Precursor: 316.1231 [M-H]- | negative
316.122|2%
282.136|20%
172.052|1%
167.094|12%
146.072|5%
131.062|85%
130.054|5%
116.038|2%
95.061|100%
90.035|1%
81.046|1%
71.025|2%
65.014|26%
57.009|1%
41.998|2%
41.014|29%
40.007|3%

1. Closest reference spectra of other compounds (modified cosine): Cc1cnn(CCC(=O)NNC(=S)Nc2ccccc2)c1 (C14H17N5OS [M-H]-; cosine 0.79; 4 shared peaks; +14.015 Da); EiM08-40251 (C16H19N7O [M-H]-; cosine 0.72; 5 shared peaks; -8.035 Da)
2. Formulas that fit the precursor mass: C14H21ClFN3O2 (-0.8 ppm), C12H17F2N5O3 (+1.4 ppm), C15H19N5OS (-2.1 ppm), C17H20ClN3O (+2.8 ppm), C9H24ClN5O3S (+4.9 ppm); 20 CHNOPSFCl formulas within 5 ppm
3. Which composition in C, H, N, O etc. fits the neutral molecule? C15H19N5OS
4. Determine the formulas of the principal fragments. 167.094 C7H11N4O-; 95.061 C5H7N2-; 41.014 CHN2-
5. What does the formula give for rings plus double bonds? 9
6. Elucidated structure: Cc1cccc(NC(=S)NNC(=O)Cn2nc(C)cc2C)c1
7. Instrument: Orbitrap ID-X, MSn scans merged into one pseudo-MS2
8. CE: merged NCE 20/30/40/60
